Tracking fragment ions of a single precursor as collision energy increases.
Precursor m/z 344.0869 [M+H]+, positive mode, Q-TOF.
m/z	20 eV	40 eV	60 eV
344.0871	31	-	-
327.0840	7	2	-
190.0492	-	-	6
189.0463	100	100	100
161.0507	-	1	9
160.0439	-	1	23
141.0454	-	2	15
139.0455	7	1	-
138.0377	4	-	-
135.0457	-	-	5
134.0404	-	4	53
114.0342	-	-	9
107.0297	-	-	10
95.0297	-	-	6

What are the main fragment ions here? 189.0463 C10H6FN2O+. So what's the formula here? C17H14FN3O2S. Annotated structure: CS(=O)c1ccc(NC(=O)c2ccn(-c3ccccc3F)n2)cc1.
